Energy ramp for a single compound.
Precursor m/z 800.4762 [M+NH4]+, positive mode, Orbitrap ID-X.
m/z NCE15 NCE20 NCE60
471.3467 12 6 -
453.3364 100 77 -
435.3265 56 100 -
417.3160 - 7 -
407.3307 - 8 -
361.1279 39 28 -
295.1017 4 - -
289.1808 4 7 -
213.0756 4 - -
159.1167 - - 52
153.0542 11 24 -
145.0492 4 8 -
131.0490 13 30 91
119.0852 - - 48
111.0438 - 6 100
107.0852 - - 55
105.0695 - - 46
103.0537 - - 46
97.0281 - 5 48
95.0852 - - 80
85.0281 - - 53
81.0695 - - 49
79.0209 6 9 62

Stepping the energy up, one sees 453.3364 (C30H45O3+) lose its lead to 111.0438 (C6H7O2+).
{"fragments": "471.3467 C30H47O4+, 453.3364 C30H45O3+, 435.3265 C30H43O2+, 159.1167 C12H15+, 153.0542 C8H9O3+, 119.0852 C9H11+, 111.0438 C6H7O2+, 107.0852 C8H11+", "formula": "C41H66O14", "smiles": "CC(=CCCC(C)C1CC(O)C2(C)C3CCC4C(C)(C)C(OC5OCC(O)C(O)C5OC5OC(CO)C(O)C(O)C5O)CCC45CC35CC(O)C12C)C(=O)O"}
